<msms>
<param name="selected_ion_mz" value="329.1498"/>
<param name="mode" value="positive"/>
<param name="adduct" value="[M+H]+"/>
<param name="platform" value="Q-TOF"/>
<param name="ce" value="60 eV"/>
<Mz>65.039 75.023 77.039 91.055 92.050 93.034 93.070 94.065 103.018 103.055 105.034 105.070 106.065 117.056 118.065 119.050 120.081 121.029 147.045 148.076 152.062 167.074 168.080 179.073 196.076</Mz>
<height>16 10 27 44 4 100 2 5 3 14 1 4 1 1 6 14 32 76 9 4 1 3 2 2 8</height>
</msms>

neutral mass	328.1423
precursor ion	C18H21N2O4+
fragments	121.029 C7H5O2+, 93.034 C6H5O+, 91.055 C7H7+
diagnostic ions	77.039 = phenyl
formula	C18H20N2O4
rdbe	10
groups	amide, alcohol, benzene ring
smiles	CC(Oc1cccc(C(=O)NCCO)c1)C(=O)Nc1ccccc1
